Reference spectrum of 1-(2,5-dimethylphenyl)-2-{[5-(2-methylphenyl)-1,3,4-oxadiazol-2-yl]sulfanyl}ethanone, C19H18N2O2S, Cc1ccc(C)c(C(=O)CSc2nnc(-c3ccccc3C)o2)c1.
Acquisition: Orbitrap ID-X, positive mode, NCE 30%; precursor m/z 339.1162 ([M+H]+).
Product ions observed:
strong (>30%): 159.0552 133.0646
medium (5-30%): 147.0803 116.0492 151.0574 117.0570 119.0489 339.1167
weak (<5%): 134.0598 118.0648 119.0852 179.0526 173.0710 117.0695 170.0271
